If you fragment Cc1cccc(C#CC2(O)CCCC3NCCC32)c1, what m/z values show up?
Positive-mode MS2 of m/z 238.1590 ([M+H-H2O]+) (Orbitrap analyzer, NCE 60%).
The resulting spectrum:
Mass         RA           ion
208.113      100          C15H14N+
105.070      78           C8H9+
129.070      58           C10H9+
155.086      58           C12H11+
153.070      41           C12H9+
128.062      39           C10H8+
91.054       39           C7H7+
132.081      38           C9H10N+
222.128      37           C16H16N+
115.055      36           C9H7+
170.097      34           C12H12N+
178.079      33           C14H10+
165.070      30           C13H9+
179.086      29           C14H11+
118.066      28           C8H8N+
79.054       26           C6H7+
191.086      23           C15H11+
210.128      21           C15H16N+
195.105      20           C14H13N+
194.098      20           C14H12N+
